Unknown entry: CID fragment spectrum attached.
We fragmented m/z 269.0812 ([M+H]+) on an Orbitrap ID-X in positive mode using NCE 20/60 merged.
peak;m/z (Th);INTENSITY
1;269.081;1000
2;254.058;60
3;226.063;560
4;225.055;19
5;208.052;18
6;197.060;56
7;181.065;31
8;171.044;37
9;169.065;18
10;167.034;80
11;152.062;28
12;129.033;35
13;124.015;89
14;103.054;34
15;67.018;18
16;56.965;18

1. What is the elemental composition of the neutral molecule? C16H12O4
2. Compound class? O-methylated flavonoids
3. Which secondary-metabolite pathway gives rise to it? Shikimates and Phenylpropanoids; Flavonoids
4. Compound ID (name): Tectochrysin
5. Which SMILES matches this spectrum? COc1cc(O)c2c(=O)cc(-c3ccccc3)oc2c1
6. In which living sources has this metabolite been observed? Kaempferia parviflora, Alpinia oxyphylla, Boesenbergia rotunda, Uvaria rufa and others
